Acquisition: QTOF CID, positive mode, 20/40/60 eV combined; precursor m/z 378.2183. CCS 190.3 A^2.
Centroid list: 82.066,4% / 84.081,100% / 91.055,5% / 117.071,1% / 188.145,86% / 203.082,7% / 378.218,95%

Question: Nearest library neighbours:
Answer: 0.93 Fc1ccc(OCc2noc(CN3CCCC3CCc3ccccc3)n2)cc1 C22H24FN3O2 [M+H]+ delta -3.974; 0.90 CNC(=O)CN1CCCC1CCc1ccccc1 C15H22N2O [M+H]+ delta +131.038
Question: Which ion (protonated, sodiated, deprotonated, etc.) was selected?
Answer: [M+H]+
Question: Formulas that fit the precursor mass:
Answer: C23H27N3O2 (+1.8 ppm), C12H30ClF2N7O2 (-1.9 ppm), C22H32ClNO2 (-3.0 ppm); 43 CHNOPSFCl formulas within 10 ppm
Question: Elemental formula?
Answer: C23H27N3O2
Question: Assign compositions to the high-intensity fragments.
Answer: 203.082 C11H11N2O2+; 188.145 C13H18N+; 84.081 C5H10N+
Question: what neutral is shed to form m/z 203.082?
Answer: C12H17N
Question: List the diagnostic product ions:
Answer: 91.055 = benzyl/tropylium
Question: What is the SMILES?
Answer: CCn1c(CN2CCCC2CCc2ccccc2)nc2cc(C(=O)O)ccc21
Question: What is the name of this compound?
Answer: 1-ethyl-2-{[2-(2-phenylethyl)pyrrolidin-1-yl]methyl}-1H-1,3-benzodiazole-5-carboxylic acid
